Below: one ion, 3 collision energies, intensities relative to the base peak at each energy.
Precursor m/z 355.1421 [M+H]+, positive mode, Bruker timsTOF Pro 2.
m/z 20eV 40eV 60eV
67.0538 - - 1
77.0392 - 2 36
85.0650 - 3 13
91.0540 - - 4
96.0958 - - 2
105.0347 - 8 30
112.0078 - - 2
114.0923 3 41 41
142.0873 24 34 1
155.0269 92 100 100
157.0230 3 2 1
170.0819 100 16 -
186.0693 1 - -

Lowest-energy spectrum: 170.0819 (C8H12NO3+) on top. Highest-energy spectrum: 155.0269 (C8H8ClO+) on top.
Fragments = 170.0819 C8H12NO3+, 155.0269 C8H8ClO+, 142.0873 C7H12NO2+, 114.0923 C6H12NO+, 105.0347 C7H5O+, 85.0650 C5H9O+, 77.0392 C6H5+
Formula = C17H23ClN2O4
Smiles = COc1ccc(CN(C)C(=O)CN2CCCCC(O)C2=O)cc1Cl
